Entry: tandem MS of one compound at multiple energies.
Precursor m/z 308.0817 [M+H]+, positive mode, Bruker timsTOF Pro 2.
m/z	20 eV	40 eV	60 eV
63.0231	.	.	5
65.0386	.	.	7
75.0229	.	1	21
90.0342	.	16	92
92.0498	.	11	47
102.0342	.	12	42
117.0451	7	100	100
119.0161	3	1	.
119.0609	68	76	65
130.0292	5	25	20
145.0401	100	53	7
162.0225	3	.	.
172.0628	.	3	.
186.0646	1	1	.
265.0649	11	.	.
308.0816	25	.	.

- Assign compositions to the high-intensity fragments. 130.0292 C8H4NO+, 102.0342 C7H4N+, 92.0498 C6H6N+, 90.0342 C6H4N+, 75.0229 C6H3+
- What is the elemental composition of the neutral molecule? C12H13N5O3S
- Elucidated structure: O=C(NC1CCS(=O)(=O)C1)c1cccc(-n2cnnn2)c1
